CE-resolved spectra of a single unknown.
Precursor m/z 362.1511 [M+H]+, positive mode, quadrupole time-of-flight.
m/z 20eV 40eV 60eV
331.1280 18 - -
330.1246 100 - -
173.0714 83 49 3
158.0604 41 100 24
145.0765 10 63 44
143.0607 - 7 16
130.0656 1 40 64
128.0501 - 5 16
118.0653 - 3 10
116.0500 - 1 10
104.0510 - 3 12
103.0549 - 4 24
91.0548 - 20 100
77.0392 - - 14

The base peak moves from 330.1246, C20H16N3O2+, at the lowest energy to 91.0548, C7H7+, at the highest.
- Annotate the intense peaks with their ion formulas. 330.1246 C20H16N3O2+; 173.0714 C10H9N2O+; 158.0604 C10H8NO+; 145.0765 C9H9N2+; 143.0607 C9H7N2+; 130.0656 C9H8N+; 128.0501 C9H6N+; 118.0653 C8H8N+
- Empirical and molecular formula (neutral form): C21H19N3O3
- SMILES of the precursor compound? COCCN(C(=O)c1cc(-c2ccc(C)cc2)no1)c1ccc(C#N)cc1
